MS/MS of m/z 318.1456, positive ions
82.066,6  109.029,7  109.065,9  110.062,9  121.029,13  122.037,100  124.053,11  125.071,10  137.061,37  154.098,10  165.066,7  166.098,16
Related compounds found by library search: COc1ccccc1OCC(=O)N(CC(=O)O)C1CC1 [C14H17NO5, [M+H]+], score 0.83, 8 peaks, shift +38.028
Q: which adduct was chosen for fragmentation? [M+H]+
Mass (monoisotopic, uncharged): 317.1376
Formula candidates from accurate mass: C10H25Cl2N5O2 (-0.7 ppm), C16H19N3O4 (+2.4 ppm), C14H21F2N3OS (+3.1 ppm), C12H23F3NO3P (+4.9 ppm); 41 CHNOPSFCl formulas within 10 ppm
Neutral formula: C16H19N3O4
Substructure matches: amide; methoxy; benzene ring; pyrrolidine
Canonical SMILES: N1(C(=O)COc2ccccc2OC)CCC(c2nc(C)no2)C1
Instrument: Bruker timsTOF Pro 2
CE: 40 eV
Collision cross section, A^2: 174.0
